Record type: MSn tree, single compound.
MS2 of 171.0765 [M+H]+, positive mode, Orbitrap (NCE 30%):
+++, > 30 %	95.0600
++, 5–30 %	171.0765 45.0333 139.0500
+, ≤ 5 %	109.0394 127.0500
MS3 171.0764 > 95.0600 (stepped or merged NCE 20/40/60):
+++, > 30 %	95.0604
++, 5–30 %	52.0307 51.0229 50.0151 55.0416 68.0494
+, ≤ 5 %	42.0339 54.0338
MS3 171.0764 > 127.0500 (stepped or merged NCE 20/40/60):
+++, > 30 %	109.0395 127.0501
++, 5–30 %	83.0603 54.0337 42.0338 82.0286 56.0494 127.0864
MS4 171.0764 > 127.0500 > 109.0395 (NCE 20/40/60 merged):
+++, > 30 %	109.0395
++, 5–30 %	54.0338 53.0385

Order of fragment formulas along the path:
C7H11N2O3+ -(C2H4O3)-> C5H7N2+
C7H11N2O3+ -(C2H4O)-> C5H7N2O2+ -(H2O)-> C5H5N2O+
formula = C7H10N2O3
smiles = COCc1nn(C)cc1C(=O)O
